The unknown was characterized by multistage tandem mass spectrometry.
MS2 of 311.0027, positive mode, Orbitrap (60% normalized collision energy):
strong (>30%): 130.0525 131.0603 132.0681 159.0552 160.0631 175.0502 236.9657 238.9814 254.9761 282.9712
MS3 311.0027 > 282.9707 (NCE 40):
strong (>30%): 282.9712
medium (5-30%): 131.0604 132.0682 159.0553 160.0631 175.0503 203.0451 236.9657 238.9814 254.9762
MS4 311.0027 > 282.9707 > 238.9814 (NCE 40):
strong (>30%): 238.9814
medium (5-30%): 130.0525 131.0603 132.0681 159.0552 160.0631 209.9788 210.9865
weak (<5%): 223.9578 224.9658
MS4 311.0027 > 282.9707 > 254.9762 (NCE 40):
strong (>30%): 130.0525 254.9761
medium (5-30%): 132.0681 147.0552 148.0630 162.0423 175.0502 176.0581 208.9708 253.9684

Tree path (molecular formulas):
C12H12BrN2O3+ -(C2H4)-> C10H8BrN2O3+ -(CO2)-> C9H8BrN2O+
C12H12BrN2O3+ -(C2H4)-> C10H8BrN2O3+ -(CO)-> C9H8BrN2O2+
1. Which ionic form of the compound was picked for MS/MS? [M+H]+
2. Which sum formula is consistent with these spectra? C12H11BrN2O3
3. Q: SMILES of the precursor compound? CCOC(=O)c1cnc2ccc(OC)nc2c1Br
4. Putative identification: Ethyl 4-bromo-6-methoxy-1,5-naphthyridine-3-carboxylate
